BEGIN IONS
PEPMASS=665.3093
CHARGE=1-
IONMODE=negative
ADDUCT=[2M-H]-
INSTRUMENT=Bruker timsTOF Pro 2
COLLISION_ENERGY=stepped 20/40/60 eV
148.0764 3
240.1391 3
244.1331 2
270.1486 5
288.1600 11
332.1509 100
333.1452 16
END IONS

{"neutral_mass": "333.1576", "formula": "C18H23NO5", "precursor_ion": "C36H45N2O10-", "fragments": "332.1509 C18H22NO5-; 288.1600 C17H22NO3-; 270.1486 C17H20NO2-; 240.1391 C16H18NO-; 148.0764 C9H10NO-", "groups": "carboxylic acid, amide, alcohol, benzene ring", "smiles": "O=C(CCc1ccccc1C(=O)O)NC1CC(O)C12CCOCC2", "name": "2-(2-{[(1R,3R)-3-hydroxy-7-oxaspiro[3.5]nonan-1-yl]carbamoyl}ethyl)benzoic acid"}
